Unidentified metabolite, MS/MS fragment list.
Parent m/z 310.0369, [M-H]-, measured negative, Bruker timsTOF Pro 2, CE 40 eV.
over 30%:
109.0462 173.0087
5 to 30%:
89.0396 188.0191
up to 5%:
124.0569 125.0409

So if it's [M-H]-, the molecule itself is 310.0369 + 1.0073 = 311.0442 Da.
Q: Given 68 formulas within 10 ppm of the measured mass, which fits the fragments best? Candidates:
C13H10FNO7 +0.1 ppm, 100%
C11H12F3NO4S +0.8 ppm, 100%
C14H9ClF3N3 +1.5 ppm, 100%
Equally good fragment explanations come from C11H12F3NO4S and C13H10FNO7. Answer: C11H12F3NO4S, with +0.8 ppm error and RDBE 5.
What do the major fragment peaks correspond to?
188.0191 C7H7FNO2S-, loss of C4H4F2O2
109.0462 C7H6F-, loss of C4H5F2NO4S
89.0396 C7H5-, loss of C4H6F3NO4S
Which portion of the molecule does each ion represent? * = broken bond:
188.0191 *NS(=O)(=O)c1ccc(C)c(F)c1
109.0462 *c1ccc(C)c(F)c1
89.0396 *c1ccc(C)c(*)c1
Solution: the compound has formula C11H12F3NO4S and SMILES Cc1ccc(S(=O)(=O)NC(CC(F)F)C(=O)O)cc1F.
